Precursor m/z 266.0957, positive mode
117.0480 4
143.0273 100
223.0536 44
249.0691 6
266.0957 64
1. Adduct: [M+H]+
2. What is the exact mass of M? 265.0885
3. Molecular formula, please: C12H15N3O2S
4. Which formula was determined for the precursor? C12H16N3O2S+
5. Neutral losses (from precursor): H3N (ammonia) to 249.0691
6. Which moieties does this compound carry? amide, methoxy, thioether, benzene ring
7. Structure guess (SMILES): COc1ccc(NC(=O)CSC2=NCCN2)cc1
8. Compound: 2-(4,5-dihydro-1H-imidazol-2-ylsulfanyl)-N-(4-methoxyphenyl)acetamide
9. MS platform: Orbitrap ID-X
10. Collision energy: NCE 20%
